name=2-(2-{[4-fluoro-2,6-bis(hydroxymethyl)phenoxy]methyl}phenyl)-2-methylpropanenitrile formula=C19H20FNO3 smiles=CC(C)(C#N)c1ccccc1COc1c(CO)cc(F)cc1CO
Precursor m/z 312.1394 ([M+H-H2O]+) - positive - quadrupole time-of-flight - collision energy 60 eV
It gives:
109.045 27
115.055 42
130.066 27
142.066 26
222.072 41
235.080 24
250.103 46
296.109 100
